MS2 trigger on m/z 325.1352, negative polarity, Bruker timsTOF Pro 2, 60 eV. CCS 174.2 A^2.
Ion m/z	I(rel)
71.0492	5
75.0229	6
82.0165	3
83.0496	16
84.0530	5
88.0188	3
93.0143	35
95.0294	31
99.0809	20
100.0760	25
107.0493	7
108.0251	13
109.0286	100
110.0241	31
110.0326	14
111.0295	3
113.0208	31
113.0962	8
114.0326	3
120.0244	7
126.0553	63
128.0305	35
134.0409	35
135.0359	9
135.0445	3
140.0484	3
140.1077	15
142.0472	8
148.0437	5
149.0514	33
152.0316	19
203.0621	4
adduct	[M-H]-
neutral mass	326.1442
formula	C16H20F2N2O3
precursor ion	C16H19F2N2O3-
groups	carboxylic acid; amide; aniline nitrogen; benzene ring; pyrrolidine; aryl fluoride
name	3-{[1-(2,4-difluorophenyl)pyrrolidin-3-yl]carbamoyl}-2,2-dimethylpropanoic acid
smiles	CC(C)(CC(=O)NC1CCN(c2ccc(F)cc2F)C1)C(=O)O
